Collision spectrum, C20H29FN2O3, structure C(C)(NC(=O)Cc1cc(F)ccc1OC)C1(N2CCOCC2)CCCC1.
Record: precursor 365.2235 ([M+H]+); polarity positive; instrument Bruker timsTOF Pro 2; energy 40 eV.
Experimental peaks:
88.076 13 C4H10NO+
95.086 25 C7H11+
109.046 7 C7H6F+
111.061 3 C7H8F+
112.113 62 C7H14N+
139.056 100 C8H8FO+
167.051 4 C9H8FO2+
182.155 3 C11H20NO+
184.077 5 C9H11FNO2+
278.155 2 C16H21FNO2+
CCS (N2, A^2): 182.0
